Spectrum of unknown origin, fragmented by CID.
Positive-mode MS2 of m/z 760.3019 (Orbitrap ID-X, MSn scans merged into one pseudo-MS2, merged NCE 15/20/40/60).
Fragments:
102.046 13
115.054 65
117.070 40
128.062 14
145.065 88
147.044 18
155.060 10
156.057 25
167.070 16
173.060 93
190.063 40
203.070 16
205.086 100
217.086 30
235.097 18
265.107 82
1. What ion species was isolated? [M+NH4]+
2. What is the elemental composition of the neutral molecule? C34H46O18
3. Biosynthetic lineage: Shikimates and Phenylpropanoids / Lignans / Furofuranoid lignans
4. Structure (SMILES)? COc1cc(C2OCC3C(c4cc(OC)c(OC5OC(CO)C(O)C(O)C5O)c(OC)c4)OCC23)cc(OC)c1OC1OC(CO)C(O)C(O)C1O
5. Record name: Liriodendrin
